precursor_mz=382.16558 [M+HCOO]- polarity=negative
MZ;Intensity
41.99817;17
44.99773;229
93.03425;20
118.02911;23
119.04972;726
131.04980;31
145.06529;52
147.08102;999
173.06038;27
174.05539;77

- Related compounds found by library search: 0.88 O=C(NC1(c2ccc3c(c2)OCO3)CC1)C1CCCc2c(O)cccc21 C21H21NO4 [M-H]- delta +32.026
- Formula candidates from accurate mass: C19H25F2NS (-0.6 ppm), C21H23NO3 (-1.2 ppm), C15H24N5O2P (+1.8 ppm), C13H25ClFN5O2 (-2.1 ppm), C14H23N7OS (-3.3 ppm); 20 CHNOPSFCl formulas within 5 ppm
- Neutral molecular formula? C21H23NO3
- Fragment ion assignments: 174.05539 C10H8NO2-, 147.08102 C10H11O-, 145.06529 C10H9O-, 131.04980 C9H7O-, 119.04972 C8H7O-
- SMILES: COc1cccc(C2(NC(=O)C3CCCc4c(O)cccc43)CC2)c1
- Which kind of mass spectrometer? Orbitrap ID-X
- Collision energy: NCE 60%
